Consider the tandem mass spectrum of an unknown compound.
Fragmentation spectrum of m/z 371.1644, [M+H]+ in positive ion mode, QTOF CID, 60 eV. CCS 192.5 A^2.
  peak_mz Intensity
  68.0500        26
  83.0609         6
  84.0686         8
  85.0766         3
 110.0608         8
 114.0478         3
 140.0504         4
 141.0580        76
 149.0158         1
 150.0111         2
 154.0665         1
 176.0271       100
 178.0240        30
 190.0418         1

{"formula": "C20H23ClN4O", "smiles": "Cc1noc(C)c1CN1CCN(Cc2ccc(Cl)c3cccnc23)CC1"}
